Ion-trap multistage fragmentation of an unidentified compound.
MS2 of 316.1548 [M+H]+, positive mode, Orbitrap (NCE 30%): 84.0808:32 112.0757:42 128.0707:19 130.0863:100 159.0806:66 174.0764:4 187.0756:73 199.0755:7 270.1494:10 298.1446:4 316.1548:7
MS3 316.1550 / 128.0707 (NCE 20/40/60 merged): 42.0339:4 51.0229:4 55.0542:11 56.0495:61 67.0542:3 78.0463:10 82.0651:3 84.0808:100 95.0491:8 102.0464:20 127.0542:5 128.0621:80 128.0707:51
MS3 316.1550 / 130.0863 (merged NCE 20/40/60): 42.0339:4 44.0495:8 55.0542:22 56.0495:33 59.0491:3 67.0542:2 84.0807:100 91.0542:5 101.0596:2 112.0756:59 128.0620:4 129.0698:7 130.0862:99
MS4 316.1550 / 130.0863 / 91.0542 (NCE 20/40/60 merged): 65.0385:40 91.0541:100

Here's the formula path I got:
C18H22NO4+, minus C12H12O2 gives C6H10NO2+
C18H22NO4+, minus C12H10O2 gives C6H12NO2+
Write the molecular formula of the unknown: C18H21NO4
Structure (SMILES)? Cc1ccc2c(CC(=O)N3CCCC(C(=O)O)C3)coc2c1C
